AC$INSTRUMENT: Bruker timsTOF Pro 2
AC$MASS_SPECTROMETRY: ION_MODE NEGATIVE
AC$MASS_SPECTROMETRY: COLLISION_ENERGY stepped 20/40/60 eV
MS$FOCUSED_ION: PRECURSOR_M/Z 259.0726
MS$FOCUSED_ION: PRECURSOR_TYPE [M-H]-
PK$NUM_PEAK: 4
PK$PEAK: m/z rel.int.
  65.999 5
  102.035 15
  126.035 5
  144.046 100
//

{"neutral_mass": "260.0797", "candidate_formulas": "C13H12N2O4 (+0.7 ppm), C8H15F3N2O2S (-2.9 ppm), C11H17O5P (-5.7 ppm), C14H13FN2S (+5.9 ppm), C12H15F2O2P (+8.1 ppm); 27 CHNOPSFCl formulas within 10 ppm", "formula": "C13H12N2O4", "name": "2-[(5-phenyl-1,2-oxazol-3-yl)formamido]propanoic acid", "smiles": "CC(NC(=O)c1cc(-c2ccccc2)on1)C(=O)O"}
